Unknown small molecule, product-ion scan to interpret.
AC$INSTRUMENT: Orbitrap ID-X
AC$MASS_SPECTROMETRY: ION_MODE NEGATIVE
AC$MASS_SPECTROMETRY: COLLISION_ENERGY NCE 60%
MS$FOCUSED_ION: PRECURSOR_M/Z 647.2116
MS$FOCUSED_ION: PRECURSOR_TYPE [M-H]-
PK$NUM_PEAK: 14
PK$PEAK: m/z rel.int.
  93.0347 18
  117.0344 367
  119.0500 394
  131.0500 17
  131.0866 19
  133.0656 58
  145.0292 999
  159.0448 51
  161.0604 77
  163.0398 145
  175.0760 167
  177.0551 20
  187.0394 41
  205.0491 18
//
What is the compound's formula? C35H36O12
Proposed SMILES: CC1CC(OC2OC(COC(=O)C=Cc3ccc(O)cc3)C(OC(=O)C=Cc3ccc(O)cc3)C(O)C2O)Cc2cc(O)cc(O)c21
Can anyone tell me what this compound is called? feroxin B
